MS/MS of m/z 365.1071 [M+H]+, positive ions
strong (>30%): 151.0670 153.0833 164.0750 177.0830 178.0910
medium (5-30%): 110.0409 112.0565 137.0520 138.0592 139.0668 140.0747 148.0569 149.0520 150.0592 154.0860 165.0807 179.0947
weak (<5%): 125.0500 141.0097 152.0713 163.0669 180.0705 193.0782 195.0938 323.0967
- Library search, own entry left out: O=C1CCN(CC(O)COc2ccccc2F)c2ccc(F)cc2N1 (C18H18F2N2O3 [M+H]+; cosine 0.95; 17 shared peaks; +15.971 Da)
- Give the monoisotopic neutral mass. 364.0990
- Identify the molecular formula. C18H18ClFN2O3
- Unsaturation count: 10
- Structure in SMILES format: O=C1CCN(CC(O)COc2ccccc2Cl)c2ccc(F)cc2N1
- Instrument: Bruker timsTOF Pro 2
- Collision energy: 40 eV
- Collision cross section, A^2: 177.9
